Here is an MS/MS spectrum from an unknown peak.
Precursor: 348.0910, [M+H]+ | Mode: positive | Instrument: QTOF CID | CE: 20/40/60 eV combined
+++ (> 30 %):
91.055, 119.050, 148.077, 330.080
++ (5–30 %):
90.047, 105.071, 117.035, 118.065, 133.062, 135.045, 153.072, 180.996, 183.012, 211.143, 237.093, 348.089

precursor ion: C17H18NO5S+
neutral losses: H2O (water) to 330.080
formula: C17H17NO5S
rdbe: 10
smiles: O=C(O)c1cccc(CCNS(=O)(=O)c2ccc3c(c2)CCO3)c1
